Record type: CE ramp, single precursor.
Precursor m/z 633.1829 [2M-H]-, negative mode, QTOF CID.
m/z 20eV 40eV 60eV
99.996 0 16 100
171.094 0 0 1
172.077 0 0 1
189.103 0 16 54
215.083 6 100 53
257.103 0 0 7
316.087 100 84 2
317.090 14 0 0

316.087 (C14H14N5O2S-) dominates at low energy and 99.996 (C2H2N3S-) at high energy.
Q: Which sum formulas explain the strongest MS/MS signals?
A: 316.087 C14H14N5O2S-, 215.083 C12H11N2O2-, 189.103 C11H13N2O-, 99.996 C2H2N3S-
Q: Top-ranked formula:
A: C14H15N5O2S
Q: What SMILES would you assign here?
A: O=C(Nc1nncs1)NC(CO)Cc1c[nH]c2ccccc12
Q: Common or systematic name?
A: 3-[1-hydroxy-3-(1H-indol-3-yl)propan-2-yl]-1-(1,3,4-thiadiazol-2-yl)urea
